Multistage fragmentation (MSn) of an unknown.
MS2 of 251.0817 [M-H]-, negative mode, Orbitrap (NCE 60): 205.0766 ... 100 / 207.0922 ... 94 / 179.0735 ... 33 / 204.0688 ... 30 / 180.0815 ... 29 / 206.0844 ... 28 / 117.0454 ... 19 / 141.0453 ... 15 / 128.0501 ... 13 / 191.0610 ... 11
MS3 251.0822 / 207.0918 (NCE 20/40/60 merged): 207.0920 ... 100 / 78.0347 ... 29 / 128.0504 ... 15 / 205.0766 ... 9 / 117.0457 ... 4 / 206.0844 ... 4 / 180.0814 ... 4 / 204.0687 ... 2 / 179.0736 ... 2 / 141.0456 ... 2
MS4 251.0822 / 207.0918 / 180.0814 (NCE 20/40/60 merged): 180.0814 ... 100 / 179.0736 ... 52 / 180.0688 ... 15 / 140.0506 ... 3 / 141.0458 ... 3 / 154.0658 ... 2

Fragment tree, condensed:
C15H11N2O2-, minus CO2 gives C14H11N2-, minus CHN gives C13H10N-
1. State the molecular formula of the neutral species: C15H12N2O2
2. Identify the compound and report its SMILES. O=C(O)c1cc2ccccc2n1Cc1ccncc1
3. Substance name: 1-[(pyridin-4-yl)methyl]-1H-indole-2-carboxylic acid
